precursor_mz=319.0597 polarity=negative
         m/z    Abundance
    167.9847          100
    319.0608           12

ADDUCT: [M-H]-
FORMULA: C10H11F3N6OS
RDBE: 7
GROUPS: urea; pyrazole; trifluoromethyl
NAME: 3-(1-propyl-1H-pyrazol-4-yl)-1-[5-(trifluoromethyl)-1,3,4-thiadiazol-2-yl]urea
SMILES: C(C)Cn1cc(NC(=O)Nc2nnc(C(F)(F)F)s2)cn1
INSTRUMENT: Bruker timsTOF Pro 2
COLLISION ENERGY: 20 eV
CCS: 170.3
